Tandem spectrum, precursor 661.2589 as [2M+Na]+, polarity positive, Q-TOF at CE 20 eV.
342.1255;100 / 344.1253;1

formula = C16H21N3O2S
